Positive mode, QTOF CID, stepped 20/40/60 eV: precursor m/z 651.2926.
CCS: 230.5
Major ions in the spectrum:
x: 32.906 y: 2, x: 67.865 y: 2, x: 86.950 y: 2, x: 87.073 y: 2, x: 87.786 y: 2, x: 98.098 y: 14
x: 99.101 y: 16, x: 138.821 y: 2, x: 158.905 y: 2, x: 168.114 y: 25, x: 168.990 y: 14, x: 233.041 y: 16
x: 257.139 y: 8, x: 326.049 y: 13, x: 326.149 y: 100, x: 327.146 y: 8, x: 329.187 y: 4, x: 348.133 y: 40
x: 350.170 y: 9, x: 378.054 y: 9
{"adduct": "[2M+H]+", "formula": "C18H19N3O3", "fragments": "326.149 C18H20N3O3+, 168.114 C8H14N3O+, 98.098 C6H12N+", "smiles": "c1ccc2c(CC(=O)N3CCCCCC3c3ncon3)coc2c1"}
